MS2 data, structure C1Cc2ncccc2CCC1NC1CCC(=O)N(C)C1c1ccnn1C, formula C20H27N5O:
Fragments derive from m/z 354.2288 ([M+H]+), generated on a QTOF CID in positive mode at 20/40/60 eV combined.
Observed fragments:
msms = [(95.061,9,"C5H7N2+"),(117.059,5,"C8H7N+"),(118.065,5,"C8H8N+"),(130.066,18,"C9H8N+"),(131.074,15,"C9H9N+"),(144.082,9,"C10H10N+"),(146.097,64,"C10H12N+"),(150.103,6,"C8H12N3+"),(164.119,2,"C9H14N3+"),(173.108,10,"C11H13N2+"),(178.099,6,"C9H12N3O+"),(182.130,3,"C9H16N3O+"),(192.114,4,"C10H14N3O+"),(227.119,2,"C14H15N2O+"),(229.134,7,"C14H17N2O+"),(258.161,6,"C15H20N3O+"),(281.177,4,"C17H21N4+"),(323.188,13,"C19H23N4O+"),(354.229,100,"C20H28N5O+")]
Ion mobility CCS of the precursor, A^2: 180.5
